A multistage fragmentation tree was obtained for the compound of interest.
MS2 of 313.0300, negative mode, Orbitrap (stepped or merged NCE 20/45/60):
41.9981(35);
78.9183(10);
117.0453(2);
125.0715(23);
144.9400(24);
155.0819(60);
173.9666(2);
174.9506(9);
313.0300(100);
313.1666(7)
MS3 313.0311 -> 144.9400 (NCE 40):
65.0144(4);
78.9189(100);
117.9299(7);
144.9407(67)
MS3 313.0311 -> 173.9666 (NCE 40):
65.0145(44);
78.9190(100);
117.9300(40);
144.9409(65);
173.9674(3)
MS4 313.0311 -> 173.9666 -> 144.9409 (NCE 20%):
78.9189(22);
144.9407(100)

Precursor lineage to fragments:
C11H14BrN4O2- -(C8H12N2O2)-> C3H2BrN2-
C11H14BrN4O2- -(C7H9NO2)-> C4H5BrN3- -(CH3N)-> C3H2BrN2-
Identify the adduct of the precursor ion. [M-H]-. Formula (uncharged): C11H15BrN4O2. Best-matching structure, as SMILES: O=C(NCc1[nH]ncc1Br)C12CNCC1COC2.
